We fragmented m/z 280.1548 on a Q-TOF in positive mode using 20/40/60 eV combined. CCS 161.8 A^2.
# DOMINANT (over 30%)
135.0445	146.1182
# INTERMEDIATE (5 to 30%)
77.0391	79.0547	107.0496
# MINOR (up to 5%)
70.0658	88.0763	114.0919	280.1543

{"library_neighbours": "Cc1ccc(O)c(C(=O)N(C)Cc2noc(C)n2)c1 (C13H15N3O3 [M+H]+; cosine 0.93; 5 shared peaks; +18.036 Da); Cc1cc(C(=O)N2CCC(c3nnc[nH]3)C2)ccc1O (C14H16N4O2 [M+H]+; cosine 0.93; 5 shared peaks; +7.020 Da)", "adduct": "[M+H]+", "candidate_formulas": "C15H21NO4 (+1.7 ppm), C8H18F5N5 (-2.6 ppm), C9H22N5O3P (+5.4 ppm), C16H22FNS (+6.5 ppm), C8H18FN7O3 (+7.2 ppm); 13 CHNOPSFCl formulas within 10 ppm", "formula": "C15H21NO4", "fragments": "146.1182 C7H16NO2+, 135.0445 C8H7O2+, 107.0496 C7H7O+, 79.0547 C6H7+, 77.0391 C6H5+", "smiles": "COCC1CN(C(=O)c2cccc(C)c2O)CC(C)O1"}
